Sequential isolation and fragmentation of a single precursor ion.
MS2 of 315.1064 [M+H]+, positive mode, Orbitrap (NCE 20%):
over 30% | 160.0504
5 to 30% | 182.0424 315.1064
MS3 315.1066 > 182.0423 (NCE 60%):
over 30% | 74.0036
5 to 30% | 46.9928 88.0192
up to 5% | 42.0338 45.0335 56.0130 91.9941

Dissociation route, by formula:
C13H14F3N4O2+ -(C7H7N3)-> C6H7F3NO2+
FORMULA: C13H13F3N4O2
SMILES: c1(N)ccn2ncc(C(=O)N3CCOC(C(F)(F)F)C3)c2c1
